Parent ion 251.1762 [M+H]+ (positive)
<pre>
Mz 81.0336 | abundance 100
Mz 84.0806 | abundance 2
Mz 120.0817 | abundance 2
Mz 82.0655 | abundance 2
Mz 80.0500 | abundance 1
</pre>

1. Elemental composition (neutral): C14H22N2O2
2. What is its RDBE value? 5
3. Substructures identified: amide, tertiary amine, piperidine, furan
4. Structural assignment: o1cccc1CN1CCCC(NC(=O)C(C)C)C1
5. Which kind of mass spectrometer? Bruker timsTOF Pro 2
6. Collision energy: 60 eV
7. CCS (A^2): 156.9
